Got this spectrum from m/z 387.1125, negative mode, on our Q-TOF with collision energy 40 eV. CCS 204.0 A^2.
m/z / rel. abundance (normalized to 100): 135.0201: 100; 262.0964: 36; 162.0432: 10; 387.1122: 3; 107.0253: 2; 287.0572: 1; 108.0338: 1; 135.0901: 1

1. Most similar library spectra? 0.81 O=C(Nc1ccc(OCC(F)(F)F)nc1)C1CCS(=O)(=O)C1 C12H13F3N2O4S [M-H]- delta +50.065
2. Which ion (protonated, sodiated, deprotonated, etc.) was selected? [M-H]-
3. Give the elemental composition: C20H21ClN2O4
4. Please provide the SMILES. COC(=O)C1(C)CC(C(=O)Nc2ccc(=O)n(Cc3ccc(Cl)cc3)c2)C1
